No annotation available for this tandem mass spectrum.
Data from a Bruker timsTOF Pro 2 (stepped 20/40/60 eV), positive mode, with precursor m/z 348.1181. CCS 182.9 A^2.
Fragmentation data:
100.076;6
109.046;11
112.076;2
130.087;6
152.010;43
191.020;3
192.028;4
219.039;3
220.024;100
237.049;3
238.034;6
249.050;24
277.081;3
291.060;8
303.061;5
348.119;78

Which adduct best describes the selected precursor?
[M+H]+
Formula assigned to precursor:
C17H19FN3O2S+
Can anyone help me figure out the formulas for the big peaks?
303.061 C15H12FN2O2S+; 291.060 C14H12FN2O2S+; 249.050 C12H10FN2OS+; 220.024 C11H7FNOS+; 192.028 C10H7FNS+; 191.020 C10H6FNS+; 109.046 C7H6F+; 100.076 C5H10NO+
Is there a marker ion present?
109.046 = fluorobenzyl
Which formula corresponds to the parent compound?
C17H18FN3O2S
Structure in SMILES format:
CCNC(=O)C1CN(C(=O)c2csc(Cc3cccc(F)c3)n2)C1
Which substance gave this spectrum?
N-ethyl-1-{2-[(3-fluorophenyl)methyl]-1,3-thiazole-4-carbonyl}azetidine-3-carboxamide
